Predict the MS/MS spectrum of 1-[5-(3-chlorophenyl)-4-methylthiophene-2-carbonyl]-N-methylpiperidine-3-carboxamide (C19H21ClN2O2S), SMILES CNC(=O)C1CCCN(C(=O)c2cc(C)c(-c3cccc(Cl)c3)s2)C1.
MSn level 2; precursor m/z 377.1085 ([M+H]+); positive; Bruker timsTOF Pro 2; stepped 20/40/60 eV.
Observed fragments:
# STRONG, above 30% of base peak
234.999
# MEDIUM, 5-30%
163.032,169.098,346.067,377.109
# WEAK, below 5%
84.081,125.108,128.062,141.103,171.027,172.034
CCS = 193.2
